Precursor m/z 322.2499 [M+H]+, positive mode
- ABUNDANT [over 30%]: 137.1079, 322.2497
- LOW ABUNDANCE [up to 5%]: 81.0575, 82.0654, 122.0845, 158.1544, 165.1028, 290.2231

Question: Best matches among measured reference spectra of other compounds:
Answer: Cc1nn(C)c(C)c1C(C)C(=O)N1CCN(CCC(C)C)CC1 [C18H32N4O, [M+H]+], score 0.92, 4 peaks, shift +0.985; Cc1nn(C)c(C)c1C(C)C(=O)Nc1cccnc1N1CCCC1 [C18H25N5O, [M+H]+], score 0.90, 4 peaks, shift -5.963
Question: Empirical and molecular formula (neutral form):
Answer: C18H31N3O2
Question: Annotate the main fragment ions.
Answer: 290.2231 C17H28N3O+; 158.1544 C9H20NO+; 137.1079 C8H13N2+
Question: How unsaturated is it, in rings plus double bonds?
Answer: 5
Question: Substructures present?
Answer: amide, methoxy, pyrazole
Question: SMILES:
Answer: C1CCC(CNC(=O)C(C)c2c(C)nn(C)c2C)(COC)CC1
Question: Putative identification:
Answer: N-{[1-(methoxymethyl)cyclohexyl]methyl}-2-(1,3,5-trimethyl-1H-pyrazol-4-yl)propanamide
Question: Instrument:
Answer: Bruker timsTOF Pro 2
Question: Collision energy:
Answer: 20/40/60 eV combined
Question: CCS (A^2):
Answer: 185.9
